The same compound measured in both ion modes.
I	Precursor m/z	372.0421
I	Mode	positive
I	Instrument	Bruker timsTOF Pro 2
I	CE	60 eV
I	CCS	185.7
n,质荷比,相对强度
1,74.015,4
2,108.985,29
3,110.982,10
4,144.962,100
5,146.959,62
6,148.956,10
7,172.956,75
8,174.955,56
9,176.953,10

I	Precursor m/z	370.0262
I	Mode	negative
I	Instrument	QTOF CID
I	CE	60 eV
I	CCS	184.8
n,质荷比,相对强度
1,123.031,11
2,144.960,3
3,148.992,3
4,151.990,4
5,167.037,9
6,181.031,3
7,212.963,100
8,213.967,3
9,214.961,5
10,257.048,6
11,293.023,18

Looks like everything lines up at 371.0348 from 372.0421 as [M+H]+, 371.0335 from 370.0262 as [M-H]- neutral.
1. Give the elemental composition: C17H11Cl2N5O
2. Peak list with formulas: from the [M+H]+ precursor, 172.956 C7H3Cl2O+; 144.962 C6H3Cl2+; 108.985 C6H2Cl+; 74.015 C6H2+
3. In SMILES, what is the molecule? Cc1nc(NC(=O)c2ccc(Cl)cc2Cl)n(-c2ccc(C#N)cc2)n1
